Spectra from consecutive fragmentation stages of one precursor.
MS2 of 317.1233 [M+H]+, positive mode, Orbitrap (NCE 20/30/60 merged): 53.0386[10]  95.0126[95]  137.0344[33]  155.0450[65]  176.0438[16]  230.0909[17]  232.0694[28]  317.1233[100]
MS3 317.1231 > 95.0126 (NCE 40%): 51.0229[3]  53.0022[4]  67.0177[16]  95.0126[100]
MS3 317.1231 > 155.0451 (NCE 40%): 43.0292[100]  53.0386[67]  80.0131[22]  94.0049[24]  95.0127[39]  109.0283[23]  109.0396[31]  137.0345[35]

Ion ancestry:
C15H17N4O4+ -(C10H14N4O2)-> C5H3O2+
Determine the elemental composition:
C15H16N4O4
Which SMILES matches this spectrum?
Cn1nc(C(=O)N2CCN(C(=O)c3ccco3)CC2)ccc1=O
